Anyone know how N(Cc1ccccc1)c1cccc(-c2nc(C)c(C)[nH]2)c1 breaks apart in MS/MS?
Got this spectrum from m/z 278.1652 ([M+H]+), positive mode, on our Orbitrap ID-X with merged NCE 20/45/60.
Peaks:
|m/z|RA|ion|
|:-:|:-:|:-:|
|187.1103|1000|C11H13N3+|
|160.0994|870||
|278.1654|824|C18H20N3+|
|186.1027|159|C11H12N3+|
|91.0540|78|C7H7+|
|145.0760|42||
|172.0870|37|C10H10N3+|
|84.0806|37||
|70.0649|31||
|146.0836|30||
|159.0917|28|C10H11N2+|
|118.0650|24||
